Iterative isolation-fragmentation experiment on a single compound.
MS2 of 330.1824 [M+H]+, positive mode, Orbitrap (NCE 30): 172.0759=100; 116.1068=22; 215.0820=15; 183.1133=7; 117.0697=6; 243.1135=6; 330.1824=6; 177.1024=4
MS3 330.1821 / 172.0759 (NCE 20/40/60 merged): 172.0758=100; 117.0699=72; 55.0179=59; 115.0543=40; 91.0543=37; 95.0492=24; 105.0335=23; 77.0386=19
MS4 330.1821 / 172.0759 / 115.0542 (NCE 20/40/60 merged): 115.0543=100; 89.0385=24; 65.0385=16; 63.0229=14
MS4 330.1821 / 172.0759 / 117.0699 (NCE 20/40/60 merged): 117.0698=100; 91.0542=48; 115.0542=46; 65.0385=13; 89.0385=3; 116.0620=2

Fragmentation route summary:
C18H24N3O3+, minus C7H14N2O2 gives C11H10NO+, minus C2H3NO gives C9H7+
C18H24N3O3+, minus C7H14N2O2 gives C11H10NO+, minus C2HNO gives C9H9+
1. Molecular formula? C18H23N3O3
2. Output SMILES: CC1CN(C(=O)NC(C)c2ncc(-c3ccccc3)o2)CC(C)O1
